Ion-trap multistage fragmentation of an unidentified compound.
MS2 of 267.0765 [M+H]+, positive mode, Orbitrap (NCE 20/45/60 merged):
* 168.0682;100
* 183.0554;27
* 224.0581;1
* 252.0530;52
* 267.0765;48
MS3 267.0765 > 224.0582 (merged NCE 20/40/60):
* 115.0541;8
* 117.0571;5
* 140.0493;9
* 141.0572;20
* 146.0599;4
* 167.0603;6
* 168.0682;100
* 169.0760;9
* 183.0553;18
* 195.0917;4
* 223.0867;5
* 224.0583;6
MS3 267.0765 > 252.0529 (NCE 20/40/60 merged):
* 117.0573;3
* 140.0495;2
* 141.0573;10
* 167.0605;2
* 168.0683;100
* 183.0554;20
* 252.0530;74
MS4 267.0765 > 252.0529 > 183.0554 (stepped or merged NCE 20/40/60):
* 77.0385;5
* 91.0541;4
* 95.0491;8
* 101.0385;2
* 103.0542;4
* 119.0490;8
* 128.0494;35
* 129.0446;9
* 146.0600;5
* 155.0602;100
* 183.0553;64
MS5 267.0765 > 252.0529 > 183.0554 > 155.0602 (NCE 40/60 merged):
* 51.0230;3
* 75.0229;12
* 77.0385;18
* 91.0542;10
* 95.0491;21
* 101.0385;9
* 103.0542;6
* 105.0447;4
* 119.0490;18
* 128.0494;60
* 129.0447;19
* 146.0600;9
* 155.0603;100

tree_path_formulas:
C15H11N2O3+ -(C2H3O)-> C13H8N2O2+
C15H11N2O3+ -(CH3)-> C14H8N2O3+
FORMULA: C15H10N2O3
CLASS: Indolonaphthyridine alkaloids
NAME: Nigakinone
SMILES: c1(=O)c(O)c(OC)c2nccc3c4ccccc4n1c23
REPORTED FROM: Picrasma quassioides, Quassia amara, among others
